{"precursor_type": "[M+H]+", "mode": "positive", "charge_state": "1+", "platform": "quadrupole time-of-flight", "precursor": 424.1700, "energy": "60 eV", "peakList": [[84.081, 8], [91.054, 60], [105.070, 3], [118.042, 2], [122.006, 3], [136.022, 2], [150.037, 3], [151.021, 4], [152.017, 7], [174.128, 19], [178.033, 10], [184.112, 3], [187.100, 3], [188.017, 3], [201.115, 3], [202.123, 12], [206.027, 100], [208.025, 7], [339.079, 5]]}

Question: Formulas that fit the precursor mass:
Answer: C19H28ClF2NO5 (+0.7 ppm), C12H30N3O11P (+2.2 ppm), C23H25N3O3S (+2.5 ppm), C18H29ClF2N3O2P (-6.3 ppm), C17H30NO9P (-7.3 ppm); 161 CHNOPSFCl formulas within 10 ppm
Question: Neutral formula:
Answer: C23H25N3O3S
Question: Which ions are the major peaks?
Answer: 206.027 C10H8NO2S+; 202.123 C13H16NO+; 178.033 C9H8NOS+; 174.128 C12H16N+; 91.054 C7H7+
Question: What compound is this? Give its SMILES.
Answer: S1CCC(=O)Nc2cc(C(=O)NCc3ccc(C(=O)N4CCCCC4)cc3)ccc21
